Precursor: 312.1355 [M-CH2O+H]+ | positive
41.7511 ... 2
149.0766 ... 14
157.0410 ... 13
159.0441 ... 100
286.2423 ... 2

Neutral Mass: 341.1376
Formula: C18H19N3O4
Fragments: 159.0441 C10H7O2+
Smiles: COC1CC(c2nc(C)no2)N(C(=O)c2oc3ccccc3c2C)C1
Instrument: Bruker timsTOF Pro 2
Collision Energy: 40 eV
